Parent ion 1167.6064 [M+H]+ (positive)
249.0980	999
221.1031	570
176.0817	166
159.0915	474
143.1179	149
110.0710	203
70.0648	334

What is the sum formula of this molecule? C56H78N16O12. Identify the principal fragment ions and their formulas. 249.0980 C11H13N4O3+, 221.1031 C10H13N4O2+, 159.0915 C10H11N2+, 143.1179 C7H15N2O+, 110.0710 C5H8N3+, 70.0648 C4H8N+. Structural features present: amide; lactam; phenol; alcohol; guanidine; benzene ring; indole. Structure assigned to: Alarelin. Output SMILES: CCNC(=O)C1CCCN1C(=O)C(CCCN=C(N)N)NC(=O)C(CC(C)C)NC(=O)C(C)NC(=O)C(Cc1ccc(O)cc1)NC(=O)C(CO)NC(=O)C(Cc1c[nH]c2ccccc12)NC(=O)C(Cc1cnc[nH]1)NC(=O)C1CCC(=O)N1. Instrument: Orbitrap ID-X. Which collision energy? 45% (normalized).
